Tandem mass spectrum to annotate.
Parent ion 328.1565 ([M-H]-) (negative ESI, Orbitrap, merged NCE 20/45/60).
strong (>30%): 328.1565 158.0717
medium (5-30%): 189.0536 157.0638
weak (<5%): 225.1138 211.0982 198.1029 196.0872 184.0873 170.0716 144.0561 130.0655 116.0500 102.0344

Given [M-H]-, one obtains M = 328.1565 + 1.0073 = 329.1638 Da.
Exam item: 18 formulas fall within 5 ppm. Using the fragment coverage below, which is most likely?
C20H19N5 -0.8 ppm, 95%
C12H23N7O2S +1.2 ppm, 89%
C17H20FN5O -4.3 ppm, 95%
Parsimony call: C20H19N5 (-0.8 ppm, RDBE 14) beats C17H20FN5O, which covers the fragments equally but needs more heteroatom kinds.
Working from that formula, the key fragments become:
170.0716 C10H8N3-, loss of C10H10N2
158.0717 C9H8N3-, loss of C11H10N2
157.0638 C9H7N3-, loss of C11H11N2
116.0500 C8H6N-, loss of C12H12N4
102.0344 C7H4N-, loss of C13H14N4
Spectrum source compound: N#Cc1ccc(CN2CCCC2c2nc(-c3ccccc3)n[nH]2)cc1, C20H19N5.
